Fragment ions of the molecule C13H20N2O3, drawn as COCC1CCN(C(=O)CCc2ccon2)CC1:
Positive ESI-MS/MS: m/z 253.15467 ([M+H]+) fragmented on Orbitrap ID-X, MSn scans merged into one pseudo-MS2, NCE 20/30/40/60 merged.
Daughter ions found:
41.03854 61 C3H5+
42.03383 27 C2H4N+
44.04946 50 C2H6N+
54.03376 330 C3H4N+
56.04940 31 C3H6N+
68.04932 133 C4H6N+
69.06976 33 C5H9+
70.02859 41 C3H4NO+
96.04425 781 C5H6NO+
98.09632 266 C6H12N+
124.03922 999 C6H6NO2+
130.12257 325 C7H16NO+
153.03447 46
253.15483 409 C13H21N2O3+
